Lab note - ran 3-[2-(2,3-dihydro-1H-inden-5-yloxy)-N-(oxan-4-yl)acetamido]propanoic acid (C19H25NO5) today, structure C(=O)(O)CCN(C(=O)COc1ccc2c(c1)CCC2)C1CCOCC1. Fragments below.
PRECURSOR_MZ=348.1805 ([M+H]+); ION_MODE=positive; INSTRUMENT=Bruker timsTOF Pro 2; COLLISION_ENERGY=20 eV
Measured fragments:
{"mz": [85.065,204.103,246.113,258.113,264.124,276.123,330.170,348.180],
 "RelativeIntensity": [86,183,1000,167,634,90,190,329]}
Collision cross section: 188.4
